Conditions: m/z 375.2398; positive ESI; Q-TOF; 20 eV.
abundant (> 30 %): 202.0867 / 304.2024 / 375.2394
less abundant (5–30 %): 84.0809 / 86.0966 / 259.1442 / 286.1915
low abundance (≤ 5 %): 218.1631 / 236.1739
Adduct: [M+NH4]+
Formula: C20H27N3O3
Fragments: 304.2024 C17H26N3O2+; 286.1915 C17H24N3O+; 259.1442 C15H19N2O2+; 202.0867 C12H12NO2+; 86.0966 C5H12N+
Diagnostic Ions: 84.0809 = tetrahydropyridinium (piperidine type)
Smiles: CC(=O)NCC1CCN(C(=O)c2ccccc2N(C)C(=O)C2CC2)CC1
